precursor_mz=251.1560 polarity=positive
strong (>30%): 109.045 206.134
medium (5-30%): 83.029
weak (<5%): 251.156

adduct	[M+H]+
candidate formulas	C14H19FN2O (+2.3 ppm), C12H24FO2P (-4.3 ppm), C17H18N2 (+6.9 ppm); 9 CHNOPSFCl formulas within 10 ppm
formula	C14H19FN2O
fragments	206.134 C13H17FN+, 109.045 C7H6F+
rdbe	6
smiles	NC(=O)C1(NCc2ccc(F)cc2)CCCCC1
instrument	Bruker timsTOF Pro 2
collision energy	stepped 20/40/60 eV
ccs	157.7
